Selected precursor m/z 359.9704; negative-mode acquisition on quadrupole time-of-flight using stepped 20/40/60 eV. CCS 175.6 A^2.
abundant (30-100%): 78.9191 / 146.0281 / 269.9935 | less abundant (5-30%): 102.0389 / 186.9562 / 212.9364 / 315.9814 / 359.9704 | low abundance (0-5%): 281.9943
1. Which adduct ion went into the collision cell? [M-H]-
2. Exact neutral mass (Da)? 360.9784
3. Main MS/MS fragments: 269.9935 C11H10BrFNO-; 146.0281 C5H8NO2S-; 78.9191 Br-
4. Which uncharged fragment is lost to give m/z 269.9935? C2H2O2S
5. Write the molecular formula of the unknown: C13H13BrFNO3S
6. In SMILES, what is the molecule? O=C(Cc1ccc(F)c(Br)c1)NC1(C(=O)O)CCSC1
